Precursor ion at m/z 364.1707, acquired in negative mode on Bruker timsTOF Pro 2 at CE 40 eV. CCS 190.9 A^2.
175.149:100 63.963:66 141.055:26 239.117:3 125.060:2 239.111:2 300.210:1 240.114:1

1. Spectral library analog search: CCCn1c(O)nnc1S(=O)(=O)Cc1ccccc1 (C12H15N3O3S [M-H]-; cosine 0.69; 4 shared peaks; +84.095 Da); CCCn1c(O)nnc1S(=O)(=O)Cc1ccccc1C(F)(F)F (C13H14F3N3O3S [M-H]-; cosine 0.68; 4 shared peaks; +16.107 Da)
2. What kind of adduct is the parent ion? [M-H]-
3. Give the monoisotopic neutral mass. 365.1773
4. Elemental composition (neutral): C18H27N3O3S
5. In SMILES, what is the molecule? CCCn1c(O)nnc1S(=O)(=O)Cc1c(C)cc(C(C)(C)C)cc1C
